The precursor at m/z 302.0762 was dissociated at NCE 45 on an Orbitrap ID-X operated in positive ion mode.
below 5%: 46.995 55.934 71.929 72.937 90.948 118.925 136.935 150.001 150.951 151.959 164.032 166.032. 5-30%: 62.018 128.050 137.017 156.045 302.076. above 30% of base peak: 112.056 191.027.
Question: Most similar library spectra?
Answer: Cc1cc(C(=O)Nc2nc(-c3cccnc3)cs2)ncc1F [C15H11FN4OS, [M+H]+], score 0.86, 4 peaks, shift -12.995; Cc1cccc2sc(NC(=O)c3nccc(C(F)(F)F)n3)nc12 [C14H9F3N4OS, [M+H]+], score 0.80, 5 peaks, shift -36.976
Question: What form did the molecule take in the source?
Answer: [M+H]+
Question: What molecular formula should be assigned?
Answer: C15H12FN3OS
Question: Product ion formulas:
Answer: 191.027 C9H7N2OS+; 112.056 C6H7FN+
Question: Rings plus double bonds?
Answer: 11
Question: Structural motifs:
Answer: amide, benzene ring, pyridine, thiazole, aryl fluoride
Question: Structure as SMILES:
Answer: c12cc(NC(=O)c3ncc(F)cc3C)ccc1sc(C)n2
